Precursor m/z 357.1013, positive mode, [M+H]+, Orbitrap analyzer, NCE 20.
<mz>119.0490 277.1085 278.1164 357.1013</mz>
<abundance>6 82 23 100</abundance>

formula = C17H16N4O3S
precursor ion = C17H17N4O3S+
smiles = CS(=O)(=O)Cc1ccc(C(=O)Nc2cccc(-c3ncn[nH]3)c2)cc1
